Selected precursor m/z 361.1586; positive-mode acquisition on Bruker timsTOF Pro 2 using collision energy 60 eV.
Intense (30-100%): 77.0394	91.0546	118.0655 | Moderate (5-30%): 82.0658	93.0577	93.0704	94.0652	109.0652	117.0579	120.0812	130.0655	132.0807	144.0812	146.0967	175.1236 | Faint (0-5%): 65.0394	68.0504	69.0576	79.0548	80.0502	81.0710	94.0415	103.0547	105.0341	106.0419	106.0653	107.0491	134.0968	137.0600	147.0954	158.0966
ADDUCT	[M+H]+
FORMULA	C19H24N2O3S
SMILES	c1cncc(CC2CCN(S(=O)(=O)c3cc(C)ccc3OC)CC2)c1
